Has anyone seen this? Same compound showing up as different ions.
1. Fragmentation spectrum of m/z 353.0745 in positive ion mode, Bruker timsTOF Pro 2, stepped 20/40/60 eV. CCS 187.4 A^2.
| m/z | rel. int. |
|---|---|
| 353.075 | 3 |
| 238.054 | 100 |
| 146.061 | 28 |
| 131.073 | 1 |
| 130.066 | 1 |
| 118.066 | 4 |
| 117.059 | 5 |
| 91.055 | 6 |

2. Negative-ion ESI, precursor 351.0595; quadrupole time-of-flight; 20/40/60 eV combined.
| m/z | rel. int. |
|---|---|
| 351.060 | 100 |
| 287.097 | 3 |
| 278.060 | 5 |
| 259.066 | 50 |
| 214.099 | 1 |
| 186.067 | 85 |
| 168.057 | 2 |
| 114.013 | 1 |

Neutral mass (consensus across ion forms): 352.0672 from 353.0745 as [M+H]+; 352.0668 from 351.0595 as [M-H]-
FORMULA: C14H16N4O3S2
FRAGMENTS: from the [M+H]+ precursor, 238.054 C11H12NO3S+, 146.061 C9H8NO+, 118.066 C8H8N+, 117.059 C8H7N+, 91.055 C7H7+
SMILES: Cc1nnc(NC(=O)c2ccc(N3CCCS3(=O)=O)cc2C)s1
